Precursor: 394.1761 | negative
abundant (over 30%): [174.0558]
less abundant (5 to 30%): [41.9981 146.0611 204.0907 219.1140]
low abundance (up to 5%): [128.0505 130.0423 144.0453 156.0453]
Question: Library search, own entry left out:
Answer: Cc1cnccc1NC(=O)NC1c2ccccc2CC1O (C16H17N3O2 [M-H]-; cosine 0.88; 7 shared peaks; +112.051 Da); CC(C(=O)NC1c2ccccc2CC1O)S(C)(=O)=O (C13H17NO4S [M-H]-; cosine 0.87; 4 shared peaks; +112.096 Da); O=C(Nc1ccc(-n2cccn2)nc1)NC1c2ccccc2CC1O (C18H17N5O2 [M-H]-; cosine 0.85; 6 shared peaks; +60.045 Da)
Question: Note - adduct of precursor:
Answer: [M-H]-
Question: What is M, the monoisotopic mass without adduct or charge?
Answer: 395.1845
Question: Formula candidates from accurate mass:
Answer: C10H25F4N9OS (-1.3 ppm), C22H25N3O4 (-2.9 ppm), C17H28ClF6N (+4.9 ppm), C12H28F3N5O4S (+5.0 ppm); 43 CHNOPSFCl formulas within 5 ppm
Question: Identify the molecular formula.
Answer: C22H25N3O4
Question: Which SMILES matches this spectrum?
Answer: c1c(C(=O)N2CCCC2)ccc(OC)c1NC(=O)NC1c2ccccc2CC1O
Question: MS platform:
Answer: Orbitrap ID-X
Question: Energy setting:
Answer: merged NCE 15/20/60
